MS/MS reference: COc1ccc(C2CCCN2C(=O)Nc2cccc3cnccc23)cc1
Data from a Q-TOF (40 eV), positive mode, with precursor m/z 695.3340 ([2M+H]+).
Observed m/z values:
strong (>30%): 348.171 [C21H22N3O2+]
medium (5-30%): 171.056 [C10H7N2O+] 178.123 [C11H16NO+]
Ion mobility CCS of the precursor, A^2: 269.6
